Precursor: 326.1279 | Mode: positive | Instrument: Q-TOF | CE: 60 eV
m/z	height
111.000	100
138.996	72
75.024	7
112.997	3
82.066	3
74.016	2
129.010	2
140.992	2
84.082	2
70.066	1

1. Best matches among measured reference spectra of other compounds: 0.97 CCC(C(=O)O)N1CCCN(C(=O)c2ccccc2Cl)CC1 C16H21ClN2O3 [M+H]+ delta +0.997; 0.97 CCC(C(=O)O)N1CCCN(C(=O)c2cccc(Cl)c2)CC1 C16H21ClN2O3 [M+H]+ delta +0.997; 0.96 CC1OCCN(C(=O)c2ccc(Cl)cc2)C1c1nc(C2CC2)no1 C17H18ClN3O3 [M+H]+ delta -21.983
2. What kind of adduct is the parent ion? [M+H]+
3. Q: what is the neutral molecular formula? C15H20ClN3O3
4. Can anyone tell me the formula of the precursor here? C15H21ClN3O3+
5. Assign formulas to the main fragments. 138.996 C7H4ClO+; 111.000 C6H4Cl+; 75.024 C6H3+
6. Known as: 2-({[4-(3-chlorobenzoyl)morpholin-2-yl]methyl}(methyl)amino)acetamide
7. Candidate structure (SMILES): CN(CC(N)=O)CC1CN(C(=O)c2cccc(Cl)c2)CCO1
